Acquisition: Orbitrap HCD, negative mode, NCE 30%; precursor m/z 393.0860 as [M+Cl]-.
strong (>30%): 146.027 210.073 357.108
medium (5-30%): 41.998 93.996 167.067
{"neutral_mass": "358.1163", "precursor_ion": "C16H20ClF2N2O3S-", "fragments": "357.108 C16H19F2N2O3S-; 146.027 C5H8NO2S-; 93.996 CH4NO2S-; 41.998 CNO-", "neutral_losses": "ClH (hydrogen chloride) to 357.108", "diagnostic_ions": "41.998 = cyanate", "formula": "C16H20F2N2O3S", "rdbe": "7", "groups": "amide; sulfonamide; benzene ring; aryl fluoride", "smiles": "CC1(c2ccc(F)c(F)c2)CC1C(=O)NC1CC(NS(C)(=O)=O)C1"}
